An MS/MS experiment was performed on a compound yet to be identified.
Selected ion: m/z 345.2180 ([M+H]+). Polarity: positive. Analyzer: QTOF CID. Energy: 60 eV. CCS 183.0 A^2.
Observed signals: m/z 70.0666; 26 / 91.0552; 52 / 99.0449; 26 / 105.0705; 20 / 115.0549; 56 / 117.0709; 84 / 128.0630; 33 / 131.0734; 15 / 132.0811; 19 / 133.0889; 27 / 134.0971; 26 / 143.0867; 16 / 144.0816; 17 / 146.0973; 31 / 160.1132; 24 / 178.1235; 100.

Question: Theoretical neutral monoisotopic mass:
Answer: 344.2100
Question: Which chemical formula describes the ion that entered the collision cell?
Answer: C20H29N2O3+
Question: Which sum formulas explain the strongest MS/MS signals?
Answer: 178.1235 C11H16NO+; 128.0630 C10H8+; 117.0709 C9H9+; 115.0549 C9H7+; 91.0552 C7H7+
Question: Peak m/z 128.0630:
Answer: C10H8+
Question: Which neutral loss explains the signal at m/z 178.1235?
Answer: C9H13NO2
Question: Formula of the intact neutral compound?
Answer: C20H28N2O3
Question: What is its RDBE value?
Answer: 8
Question: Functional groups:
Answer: amide; tertiary amine; benzene ring; morpholine
Question: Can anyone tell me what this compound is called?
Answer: 2-methyl-4-[1-(oxan-4-yl)azetidine-3-carbonyl]-2-phenylmorpholine
Question: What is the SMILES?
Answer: CC1(c2ccccc2)CN(C(=O)C2CN(C3CCOCC3)C2)CCO1
